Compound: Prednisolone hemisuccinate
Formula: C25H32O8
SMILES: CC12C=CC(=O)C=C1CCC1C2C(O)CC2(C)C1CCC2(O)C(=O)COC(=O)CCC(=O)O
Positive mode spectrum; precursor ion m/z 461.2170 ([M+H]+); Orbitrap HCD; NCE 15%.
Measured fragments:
147.0799[70]|171.0804[16]|173.0961[11]|223.1113[12]|237.1266[19]|265.1584[19]|267.1755[12]|279.1737[35]|289.1586[43]|307.1690[100]|325.1794[58]|443.2050[23]
